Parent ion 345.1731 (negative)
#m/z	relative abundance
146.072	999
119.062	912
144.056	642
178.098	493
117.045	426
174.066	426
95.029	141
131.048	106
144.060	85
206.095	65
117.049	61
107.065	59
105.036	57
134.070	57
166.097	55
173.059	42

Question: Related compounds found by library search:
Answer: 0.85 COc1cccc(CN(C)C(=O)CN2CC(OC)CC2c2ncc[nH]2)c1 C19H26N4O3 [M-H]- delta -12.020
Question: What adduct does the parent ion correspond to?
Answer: [M-H]-
Question: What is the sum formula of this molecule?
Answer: C18H23FN4O2
Question: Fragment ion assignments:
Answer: 119.062 C7H7N2-
Question: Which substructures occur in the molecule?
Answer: amide, methoxy, tertiary amine, benzene ring, pyrrolidine, imidazole, aryl fluoride
Question: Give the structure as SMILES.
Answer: COC1CC(c2ncc[nH]2)N(CC(=O)N(C)Cc2ccccc2F)C1
Question: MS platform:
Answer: Bruker timsTOF Pro 2
Question: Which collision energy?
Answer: 40 eV
Question: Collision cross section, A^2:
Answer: 180.0
